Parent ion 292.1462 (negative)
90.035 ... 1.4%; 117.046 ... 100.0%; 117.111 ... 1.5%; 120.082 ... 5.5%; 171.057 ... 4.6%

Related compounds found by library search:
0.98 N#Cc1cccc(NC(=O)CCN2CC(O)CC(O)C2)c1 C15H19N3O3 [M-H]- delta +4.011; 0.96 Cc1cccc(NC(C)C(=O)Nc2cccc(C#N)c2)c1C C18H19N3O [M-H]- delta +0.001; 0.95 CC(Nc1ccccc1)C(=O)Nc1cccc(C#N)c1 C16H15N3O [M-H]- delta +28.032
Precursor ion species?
[M-H]-
Chemical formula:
C18H19N3O
Molecular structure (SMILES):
Cc1cc(C)cc(NC(C)C(=O)Nc2cccc(C#N)c2)c1
Instrument:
Bruker timsTOF Pro 2
Energy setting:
40 eV
Collision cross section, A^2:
181.1
